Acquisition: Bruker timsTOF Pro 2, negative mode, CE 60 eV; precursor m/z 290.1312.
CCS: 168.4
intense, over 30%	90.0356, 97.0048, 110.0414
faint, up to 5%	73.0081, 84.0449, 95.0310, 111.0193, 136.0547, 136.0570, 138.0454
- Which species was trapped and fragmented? [M-H]-
- Neutral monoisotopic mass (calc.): 291.1383
- Which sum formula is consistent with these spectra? C15H18FN3O2
- Write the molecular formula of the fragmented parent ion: C15H17FN3O2-
- For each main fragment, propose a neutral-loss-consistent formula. 110.0414 C6H5FN-; 97.0048 C3HN2O2-
- Calculate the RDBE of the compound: 8
- What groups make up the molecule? lactam, urea, benzene ring, aryl fluoride
- SMILES: C1CC(NC(=O)NCC=C)C(=O)N(c2cccc(F)c2)C1
